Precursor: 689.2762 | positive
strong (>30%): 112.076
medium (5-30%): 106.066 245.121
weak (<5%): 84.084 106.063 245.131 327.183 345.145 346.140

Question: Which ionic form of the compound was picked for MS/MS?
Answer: [2M+H]+
Question: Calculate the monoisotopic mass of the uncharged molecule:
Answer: 344.1348
Question: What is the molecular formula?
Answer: C16H19F3N2O3
Question: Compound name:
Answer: 1-methyl-6-oxo-N-{4-[(2,2,2-trifluoroethoxy)methyl]phenyl}piperidine-2-carboxamide
Question: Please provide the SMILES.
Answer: CN1C(=O)CCCC1C(=O)Nc1ccc(COCC(F)(F)F)cc1
Question: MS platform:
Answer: Bruker timsTOF Pro 2
Question: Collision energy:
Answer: 60 eV
Question: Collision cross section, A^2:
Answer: 263.2
